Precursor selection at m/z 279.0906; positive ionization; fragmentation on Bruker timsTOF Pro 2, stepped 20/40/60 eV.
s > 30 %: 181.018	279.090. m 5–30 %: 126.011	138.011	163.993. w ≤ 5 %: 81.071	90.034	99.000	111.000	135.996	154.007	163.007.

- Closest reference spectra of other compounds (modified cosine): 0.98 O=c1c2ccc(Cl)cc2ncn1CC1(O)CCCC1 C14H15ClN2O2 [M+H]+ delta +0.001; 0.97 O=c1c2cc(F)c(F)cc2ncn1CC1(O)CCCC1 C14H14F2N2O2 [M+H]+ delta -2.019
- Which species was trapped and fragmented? [M+H]+
- Which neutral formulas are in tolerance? C9H12F2N4O4 (+2.4 ppm), C10H8F2N8 (-2.4 ppm), C14H15ClN2O2 (+4.0 ppm), C11H19ClN2O2S (-8.1 ppm), C11H16ClF5 (-9.9 ppm); 39 CHNOPSFCl formulas within 10 ppm
- Composition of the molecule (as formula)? C14H15ClN2O2
- Identify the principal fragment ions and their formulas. 181.018 C8H6ClN2O+
- Compound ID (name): 6-chloro-3-[(1-hydroxycyclopentyl)methyl]-3,4-dihydroquinazolin-4-one
- Molecular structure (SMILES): O=c1c2cc(Cl)ccc2ncn1CC1(O)CCCC1
